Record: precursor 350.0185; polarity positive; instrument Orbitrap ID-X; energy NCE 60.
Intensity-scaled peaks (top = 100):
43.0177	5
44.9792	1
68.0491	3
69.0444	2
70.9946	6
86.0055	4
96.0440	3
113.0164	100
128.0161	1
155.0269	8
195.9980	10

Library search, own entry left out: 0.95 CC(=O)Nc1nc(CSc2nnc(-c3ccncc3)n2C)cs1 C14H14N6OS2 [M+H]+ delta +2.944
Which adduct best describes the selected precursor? [M+H]+
Best-fit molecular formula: C15H12ClN3OS2
Annotate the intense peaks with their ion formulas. 195.9980 C9H7ClNS+, 155.0269 C6H7N2OS+, 113.0164 C4H5N2S+, 86.0055 C3H4NS+, 43.0177 C2H3O+
Structural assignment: CC(=O)Nc1nc(CSc2ccnc3cc(Cl)ccc23)cs1
Compound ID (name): N-(4-{[(7-chloroquinolin-4-yl)sulfanyl]methyl}-1,3-thiazol-2-yl)acetamide
